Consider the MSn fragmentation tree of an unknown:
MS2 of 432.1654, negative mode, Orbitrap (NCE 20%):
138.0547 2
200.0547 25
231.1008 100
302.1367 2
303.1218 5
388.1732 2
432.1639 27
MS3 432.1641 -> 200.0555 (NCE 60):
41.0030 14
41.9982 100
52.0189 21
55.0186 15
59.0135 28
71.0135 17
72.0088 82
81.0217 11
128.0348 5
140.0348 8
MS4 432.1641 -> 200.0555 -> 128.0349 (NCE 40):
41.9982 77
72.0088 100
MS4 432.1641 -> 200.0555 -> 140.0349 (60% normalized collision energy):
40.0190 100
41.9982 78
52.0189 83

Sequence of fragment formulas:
C22H26NO8- -(C14H16O3)-> C8H10NO5- -(C3H4O2)-> C5H6NO3-
C22H26NO8- -(C14H16O3)-> C8H10NO5- -(C2H4O2)-> C6H6NO3-
{"adduct": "[M-H]-", "formula": "C22H27NO8", "class": "Organic acids and derivatives > Carboxylic acids and derivatives", "name": "EiM07-16994", "smiles": "CCCCc1cc(=O)oc2c(C)c(OC(C)C(=O)NC(CCC(=O)O)C(=O)O)ccc12"}
